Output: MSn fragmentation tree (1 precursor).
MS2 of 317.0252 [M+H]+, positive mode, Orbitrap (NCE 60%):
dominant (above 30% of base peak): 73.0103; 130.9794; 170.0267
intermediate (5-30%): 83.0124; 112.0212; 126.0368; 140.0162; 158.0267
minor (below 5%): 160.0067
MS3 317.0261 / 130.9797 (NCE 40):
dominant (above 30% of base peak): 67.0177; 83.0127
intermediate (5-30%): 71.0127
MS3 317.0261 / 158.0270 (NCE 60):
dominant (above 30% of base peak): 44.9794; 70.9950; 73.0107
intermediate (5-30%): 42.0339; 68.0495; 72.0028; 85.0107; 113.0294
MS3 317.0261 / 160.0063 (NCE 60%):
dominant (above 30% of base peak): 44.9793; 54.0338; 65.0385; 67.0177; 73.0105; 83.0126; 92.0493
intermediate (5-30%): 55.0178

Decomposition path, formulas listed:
C11H13N2O5S2+, minus C7H10N2O2S gives C4H3O3S+
C11H13N2O5S2+, minus C5H5NO3S gives C6H8NO2S+
C11H13N2O5S2+, minus C6H7NO2S gives C5H6NO3S+
formula	C11H12N2O5S2
smiles	Cc1nc(CCNS(=O)(=O)c2ccoc2)sc1C(=O)O
